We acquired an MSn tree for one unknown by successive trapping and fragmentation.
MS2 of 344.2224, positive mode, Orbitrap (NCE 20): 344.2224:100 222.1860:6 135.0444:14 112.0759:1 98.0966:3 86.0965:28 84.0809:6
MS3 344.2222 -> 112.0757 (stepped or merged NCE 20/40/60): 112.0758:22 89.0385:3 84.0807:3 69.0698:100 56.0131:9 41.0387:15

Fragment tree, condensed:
C21H30NO3+ -(C15H20O2)-> C6H10NO+
Q: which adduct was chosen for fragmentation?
[M+H]+
Provide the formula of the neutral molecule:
C21H29NO3
Q: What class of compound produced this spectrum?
Benzodioxoles
Biosynthetic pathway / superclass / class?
Alkaloids; Lysine alkaloids; Piperidine alkaloids
Translate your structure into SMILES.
O=C(CCCCCCC=Cc1ccc2c(c1)OCO2)N1CCCCC1
What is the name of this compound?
Piperoleine B
